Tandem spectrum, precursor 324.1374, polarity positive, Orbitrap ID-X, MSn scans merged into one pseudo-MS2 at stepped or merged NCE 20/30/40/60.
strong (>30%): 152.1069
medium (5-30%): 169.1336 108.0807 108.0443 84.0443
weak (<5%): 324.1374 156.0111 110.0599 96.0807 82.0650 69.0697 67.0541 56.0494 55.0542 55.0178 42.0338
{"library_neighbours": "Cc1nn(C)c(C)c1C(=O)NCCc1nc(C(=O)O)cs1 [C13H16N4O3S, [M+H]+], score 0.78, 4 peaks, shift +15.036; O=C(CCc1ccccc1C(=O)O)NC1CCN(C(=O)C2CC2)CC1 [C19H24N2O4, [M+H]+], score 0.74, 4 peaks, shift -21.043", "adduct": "[M+H]+", "formula": "C15H21N3O3S", "rdbe": "7", "groups": "amide; secondary amine; sulfonamide; pyridine; piperidine", "smiles": "O=C(NS(=O)(=O)Cc1ccccn1)C1CC1C1CCNCC1"}
